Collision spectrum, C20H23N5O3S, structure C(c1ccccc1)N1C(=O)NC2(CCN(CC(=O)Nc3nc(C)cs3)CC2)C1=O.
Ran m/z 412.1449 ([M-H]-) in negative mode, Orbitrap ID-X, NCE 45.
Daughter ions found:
>30%	113.0172 242.0926 270.1239
<5%	81.0452 109.0401
